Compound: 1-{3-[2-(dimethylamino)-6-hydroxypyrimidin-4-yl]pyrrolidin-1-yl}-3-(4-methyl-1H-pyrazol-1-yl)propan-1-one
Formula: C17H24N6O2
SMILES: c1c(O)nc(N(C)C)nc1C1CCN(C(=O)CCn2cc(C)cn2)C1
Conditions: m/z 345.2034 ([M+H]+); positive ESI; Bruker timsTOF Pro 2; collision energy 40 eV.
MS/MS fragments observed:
Major, 30-100%: 263.1511; 209.1400; 192.1143; 180.1140; 137.0713; 83.0614
Moderate, 5-30%: 207.1254; 178.0989
Ion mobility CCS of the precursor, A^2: 177.6
